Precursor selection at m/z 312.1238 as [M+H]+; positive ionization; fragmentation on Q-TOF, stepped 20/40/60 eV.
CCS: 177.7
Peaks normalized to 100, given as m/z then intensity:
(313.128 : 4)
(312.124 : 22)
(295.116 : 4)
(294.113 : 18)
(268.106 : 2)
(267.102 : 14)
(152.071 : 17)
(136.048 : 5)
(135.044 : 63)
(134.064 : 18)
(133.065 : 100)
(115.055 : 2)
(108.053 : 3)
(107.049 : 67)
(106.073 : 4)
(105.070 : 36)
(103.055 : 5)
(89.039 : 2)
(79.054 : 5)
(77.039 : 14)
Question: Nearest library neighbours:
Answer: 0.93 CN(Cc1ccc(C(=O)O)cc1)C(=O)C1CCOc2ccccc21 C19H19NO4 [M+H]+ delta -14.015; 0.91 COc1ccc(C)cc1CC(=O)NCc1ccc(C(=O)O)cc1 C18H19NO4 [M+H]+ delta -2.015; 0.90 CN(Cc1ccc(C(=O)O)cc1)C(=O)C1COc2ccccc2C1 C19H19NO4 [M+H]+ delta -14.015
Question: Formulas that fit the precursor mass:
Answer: C18H17NO4 (+2.5 ppm), C16H22FNS2 (-4.0 ppm), C12H19F2NO6 (-4.9 ppm), C13H18ClN5O2 (+5.2 ppm), C7H18F4N5O2P (+10.0 ppm); 41 CHNOPSFCl formulas within 10 ppm
Question: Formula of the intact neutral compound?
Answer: C18H17NO4
Question: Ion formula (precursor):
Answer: C18H18NO4+
Question: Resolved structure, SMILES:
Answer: O=C(O)c1ccc(CNC(=O)C2CCOc3ccccc32)cc1
Question: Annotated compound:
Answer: 4-{[(3,4-dihydro-2H-1-benzopyran-4-yl)formamido]methyl}benzoic acid
